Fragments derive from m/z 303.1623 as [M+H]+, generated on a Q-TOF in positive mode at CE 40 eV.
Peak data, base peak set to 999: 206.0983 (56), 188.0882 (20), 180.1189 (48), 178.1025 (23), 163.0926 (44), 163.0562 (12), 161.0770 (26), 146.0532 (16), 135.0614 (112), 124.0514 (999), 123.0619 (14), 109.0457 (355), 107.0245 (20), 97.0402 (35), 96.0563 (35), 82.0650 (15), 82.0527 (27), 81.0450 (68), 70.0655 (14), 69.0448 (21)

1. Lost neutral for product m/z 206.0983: C4H7N3
2. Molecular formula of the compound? C16H19FN4O
3. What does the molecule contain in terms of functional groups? urea, benzene ring, pyrrolidine, pyrazole, aryl fluoride
4. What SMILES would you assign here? Cn1cc(NC(=O)N2CCCC2Cc2ccc(F)cc2)cn1
